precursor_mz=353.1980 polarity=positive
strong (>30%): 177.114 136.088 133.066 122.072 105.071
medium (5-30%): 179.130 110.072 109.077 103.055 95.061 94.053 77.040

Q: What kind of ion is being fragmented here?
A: [M+H]+
Q: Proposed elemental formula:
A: C20H24N4O2
Q: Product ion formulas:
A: 177.114 C9H13N4+; 136.088 C7H10N3+; 133.066 C9H9O+; 122.072 C6H8N3+; 105.071 C8H9+
Q: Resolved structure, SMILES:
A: Cc1nccc(N2CCN(C(=O)CC3CCOc4ccccc43)CC2)n1
Q: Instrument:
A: Bruker timsTOF Pro 2
Q: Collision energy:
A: 60 eV
Q: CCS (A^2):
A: 181.2
